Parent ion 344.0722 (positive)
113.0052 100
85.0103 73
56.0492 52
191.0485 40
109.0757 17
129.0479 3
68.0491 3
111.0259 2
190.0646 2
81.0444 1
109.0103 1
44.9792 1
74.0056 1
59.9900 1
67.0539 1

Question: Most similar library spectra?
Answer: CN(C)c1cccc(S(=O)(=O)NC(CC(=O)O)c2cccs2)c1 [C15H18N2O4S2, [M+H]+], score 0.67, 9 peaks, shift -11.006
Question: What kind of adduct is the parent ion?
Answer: [M+H]+
Question: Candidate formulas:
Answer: C14H16ClFN3O2P (-1.0 ppm), C18H15Cl2N3 (+1.8 ppm), C8H13Cl2F2N9 (+3.0 ppm), C13H17N3O4S2 (-3.3 ppm), C9H19ClN5O3PS (+4.2 ppm); 47 CHNOPSFCl formulas within 5 ppm
Question: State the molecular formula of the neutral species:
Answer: C13H17N3O4S2
Question: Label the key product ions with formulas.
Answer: 109.0757 C6H9N2+; 85.0103 C4H5S+
Question: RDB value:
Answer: 7
Question: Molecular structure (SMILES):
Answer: CCn1cc(S(=O)(=O)NC(CC(=O)O)c2ccsc2)nc1C
Question: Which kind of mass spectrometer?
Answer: Orbitrap ID-X
Question: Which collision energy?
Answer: NCE 60%
